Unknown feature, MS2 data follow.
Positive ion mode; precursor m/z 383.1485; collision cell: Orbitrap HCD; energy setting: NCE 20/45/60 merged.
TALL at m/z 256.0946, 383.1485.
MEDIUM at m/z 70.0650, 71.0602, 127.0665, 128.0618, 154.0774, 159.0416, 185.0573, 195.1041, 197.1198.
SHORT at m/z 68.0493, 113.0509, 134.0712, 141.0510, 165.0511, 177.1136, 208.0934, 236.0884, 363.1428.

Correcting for [M+H]+, the parent compound comes out at 383.1485 - 1.0073 = 382.1412 Da.
Taking C18H18F4N4O from the 58 candidates at 5 ppm (-1.2 ppm error, RDBE 10).
Here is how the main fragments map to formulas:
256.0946 C13H13F3NO+, loss of C5H6FN3
197.1198 C9H14FN4+, loss of C9H5F3O
159.0416 C8H6F3+, loss of C10H13FN4O
154.0774 C7H9FN3+, loss of C11H10F3NO
128.0618 C5H7FN3+, loss of C13H12F3NO
Suggested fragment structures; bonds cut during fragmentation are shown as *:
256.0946 *CCN(CC*)C(=O)Cc1cccc(C(F)(F)F)c1
197.1198 *N1CCN(c2ncnc(C)c2F)CC1
159.0416 *Cc1cccc(C(F)(F)F)c1
128.0618 *N(*)c1ncnc(C)c1F
Structure: N1(C(=O)Cc2cccc(C(F)(F)F)c2)CCN(c2ncnc(C)c2F)CC1 (C18H18F4N4O).
